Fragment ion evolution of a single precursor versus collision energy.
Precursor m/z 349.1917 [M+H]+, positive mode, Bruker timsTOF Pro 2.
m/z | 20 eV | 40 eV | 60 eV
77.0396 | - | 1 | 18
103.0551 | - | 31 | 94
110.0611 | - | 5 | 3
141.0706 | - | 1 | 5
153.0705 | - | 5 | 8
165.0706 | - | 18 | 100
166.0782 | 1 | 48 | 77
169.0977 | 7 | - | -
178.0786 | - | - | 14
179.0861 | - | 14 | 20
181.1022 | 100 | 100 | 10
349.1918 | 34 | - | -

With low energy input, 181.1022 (C14H13+) is the prominent product ion; with high energy input, 165.0706 (C13H9+) is.
Question: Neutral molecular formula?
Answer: C22H24N2O2
Question: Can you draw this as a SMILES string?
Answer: Cc1noc(C)c1CCC(=O)NC(C)(c1ccccc1)c1ccccc1
